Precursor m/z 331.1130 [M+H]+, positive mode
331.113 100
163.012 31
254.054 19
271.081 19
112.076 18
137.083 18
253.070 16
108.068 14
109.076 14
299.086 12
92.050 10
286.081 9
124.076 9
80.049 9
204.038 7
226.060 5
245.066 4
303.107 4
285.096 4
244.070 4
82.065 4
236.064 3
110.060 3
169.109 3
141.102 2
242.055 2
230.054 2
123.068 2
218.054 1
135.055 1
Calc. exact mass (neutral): 330.1052. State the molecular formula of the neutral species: C12H13F3N6O2. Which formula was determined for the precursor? C12H14F3N6O2+. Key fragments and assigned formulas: 299.086 C11H10F3N6O+, 163.012 C5H2F3N2O+, 112.076 C6H10NO+. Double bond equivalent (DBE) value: 8. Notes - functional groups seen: amide, methoxy, pyrrolidine, pyrazole, trifluoromethyl. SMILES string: COC1CN(C(=O)c2cc(C(F)(F)F)n[nH]2)CC1c1c[nH]nn1. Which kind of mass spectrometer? Bruker timsTOF Pro 2. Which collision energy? 20 eV. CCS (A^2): 170.6.
